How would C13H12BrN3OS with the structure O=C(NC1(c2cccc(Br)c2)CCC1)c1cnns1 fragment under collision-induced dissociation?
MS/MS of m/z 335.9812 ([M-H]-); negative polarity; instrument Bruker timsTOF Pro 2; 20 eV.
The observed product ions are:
Mass  Abundance
335.981  1000
307.949  414
84.986  396
307.977  59
219.978  52
78.919  51
Collision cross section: 168.6
